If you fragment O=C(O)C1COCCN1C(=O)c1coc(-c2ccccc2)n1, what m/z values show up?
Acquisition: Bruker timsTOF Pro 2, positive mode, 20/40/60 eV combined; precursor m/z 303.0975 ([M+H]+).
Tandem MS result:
HIGH (> 30 %):
116.050 [C8H6N+], 172.040 [C10H6NO2+], 257.093 [C14H13N2O3+]
MID (5–30 %):
86.061 [C4H8NO+], 89.039, 144.045 [C9H6NO+], 303.098 [C15H15N2O5+]
CCS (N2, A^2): 167.5
